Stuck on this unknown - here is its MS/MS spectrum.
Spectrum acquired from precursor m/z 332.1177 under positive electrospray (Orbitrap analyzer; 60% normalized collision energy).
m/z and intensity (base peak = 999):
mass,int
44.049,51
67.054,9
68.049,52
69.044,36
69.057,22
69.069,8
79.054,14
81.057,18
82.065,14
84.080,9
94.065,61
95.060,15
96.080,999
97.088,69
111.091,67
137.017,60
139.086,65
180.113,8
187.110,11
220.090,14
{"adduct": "[M+H]+", "formula": "C15H17N5O2S", "smiles": "Cc1noc(C2CCCCN2Cc2nc(-c3cccs3)no2)n1", "name": "2-(3-METHYL-1,2,4-OXADIAZOL-5-YL)-1-{[3-(THIOPHEN-2-YL)-1,2,4-OXADIAZOL-5-YL]METHYL}PIPERIDINE"}
